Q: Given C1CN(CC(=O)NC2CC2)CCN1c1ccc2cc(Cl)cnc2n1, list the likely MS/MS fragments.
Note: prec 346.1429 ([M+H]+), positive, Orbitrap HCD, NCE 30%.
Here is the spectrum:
#Mass  relative abundance  ion
82.065  62  C5H8N+
180.032  55  C8H7ClN3+
204.032  28  C10H7ClN3+
206.048  999  C10H9ClN3+
232.064  169  C12H11ClN3+
235.074  21  C11H12ClN4+
261.090  155  C13H14ClN4+
346.143  98  C17H21ClN5O+
